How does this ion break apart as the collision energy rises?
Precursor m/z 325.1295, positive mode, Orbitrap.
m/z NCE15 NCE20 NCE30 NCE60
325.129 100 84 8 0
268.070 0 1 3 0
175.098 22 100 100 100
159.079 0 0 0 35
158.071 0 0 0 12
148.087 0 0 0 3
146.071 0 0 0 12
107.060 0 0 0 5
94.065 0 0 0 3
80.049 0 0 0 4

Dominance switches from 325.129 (C17H17N4O3+) to 175.098 (C9H11N4+) across the collision energy range.
adduct: [M+H]+
fragments: 175.098 C9H11N4+; 159.079 C9H9N3+; 158.071 C9H8N3+; 146.071 C8H8N3+
formula: C17H16N4O3
smiles: COc1ccc(O)c(C(=O)NCc2ccc(-n3ccnc3)nc2)c1
